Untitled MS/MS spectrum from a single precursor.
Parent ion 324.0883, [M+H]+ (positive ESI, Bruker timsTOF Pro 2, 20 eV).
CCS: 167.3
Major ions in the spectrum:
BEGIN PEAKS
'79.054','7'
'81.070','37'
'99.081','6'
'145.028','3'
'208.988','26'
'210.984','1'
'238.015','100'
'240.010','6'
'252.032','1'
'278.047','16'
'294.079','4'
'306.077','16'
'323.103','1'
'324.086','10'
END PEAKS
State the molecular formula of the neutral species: C13H16F3NO3S
Structure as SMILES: O=S(=O)(NCCC1CCCO1)c1ccc(C(F)(F)F)cc1
